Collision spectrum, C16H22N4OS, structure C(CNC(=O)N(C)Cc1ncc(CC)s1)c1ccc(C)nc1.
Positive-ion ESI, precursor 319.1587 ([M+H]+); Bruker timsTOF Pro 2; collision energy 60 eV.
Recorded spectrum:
82.066 5
86.007 5 C3H4NS+
92.050 6 C6H6N+
97.011 9 C5H5S+
99.014 12 C4H5NS+
99.027 93
106.066 8 C7H8N+
107.074 42 C7H9N+
114.038 85 C5H8NS+
120.082 13 C8H10N+
126.038 100 C6H8NS+
163.087 12 C9H11N2O+
